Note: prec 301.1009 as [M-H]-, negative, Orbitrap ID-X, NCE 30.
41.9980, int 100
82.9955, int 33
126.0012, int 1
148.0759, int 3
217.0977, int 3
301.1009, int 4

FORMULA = C16H18N2O2S
FRAGMENTS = 148.0759 C9H10NO-, 82.9955 C4H3S-, 41.9980 CNO-
DIAGNOSTIC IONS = 41.9980 = cyanate
SMILES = O=C(NCCNC(=O)c1ccc(C)c(C)c1)c1cccs1
